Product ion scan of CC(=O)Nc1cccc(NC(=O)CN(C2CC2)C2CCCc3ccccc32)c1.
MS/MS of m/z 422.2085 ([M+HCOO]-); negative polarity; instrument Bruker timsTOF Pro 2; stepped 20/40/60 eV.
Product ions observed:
STRONG: 149.073, 376.204 | MEDIUM: 107.061, 175.051, 189.067 | WEAK: 133.040, 216.078, 246.125
